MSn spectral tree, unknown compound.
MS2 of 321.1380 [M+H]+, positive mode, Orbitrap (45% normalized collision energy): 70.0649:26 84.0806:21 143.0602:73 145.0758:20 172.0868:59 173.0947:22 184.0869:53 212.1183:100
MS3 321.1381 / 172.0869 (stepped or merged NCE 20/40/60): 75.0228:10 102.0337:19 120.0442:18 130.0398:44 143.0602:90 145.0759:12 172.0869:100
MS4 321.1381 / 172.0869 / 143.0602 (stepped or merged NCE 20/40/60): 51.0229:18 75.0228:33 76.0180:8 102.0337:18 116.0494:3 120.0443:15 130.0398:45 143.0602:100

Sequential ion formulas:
C15H21N4O2S+, minus C5H11NO2S gives C10H10N3+, minus CH3N gives C9H7N2+
Q: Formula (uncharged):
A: C15H20N4O2S
Q: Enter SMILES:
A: Cc1nc2ccccc2nc1N1CCC(N(C)S(C)(=O)=O)C1
